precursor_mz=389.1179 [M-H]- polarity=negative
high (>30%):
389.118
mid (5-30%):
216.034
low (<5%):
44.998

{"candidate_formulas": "C19H22N2O5S (+0.6 ppm), C12H17ClF2N10O (+2.1 ppm), C11H26N4O7S2 (+2.3 ppm), C14H29Cl2N2O4P (+2.5 ppm), C11H22Cl2F2N8O (-2.5 ppm); 73 CHNOPSFCl formulas within 5 ppm", "formula": "C19H22N2O5S", "smiles": "COc1ccc(OC)c(S(=O)(=O)NCC2CC(=O)N(c3ccccc3)C2)c1", "instrument": "Orbitrap ID-X", "collision_energy": "20% (normalized)"}
